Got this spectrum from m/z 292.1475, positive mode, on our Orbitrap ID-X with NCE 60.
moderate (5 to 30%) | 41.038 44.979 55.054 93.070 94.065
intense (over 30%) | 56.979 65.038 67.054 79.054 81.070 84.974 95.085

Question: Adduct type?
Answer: [M+H]+
Question: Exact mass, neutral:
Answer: 291.1405
Question: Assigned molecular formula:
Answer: C15H21N3OS
Question: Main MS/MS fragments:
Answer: 95.085 C7H11+; 81.070 C6H9+; 79.054 C6H7+; 67.054 C5H7+; 65.038 C5H5+
Question: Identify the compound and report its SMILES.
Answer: O=C(c1csnn1)N(CCC1CC2CCC1C2)C1CC1
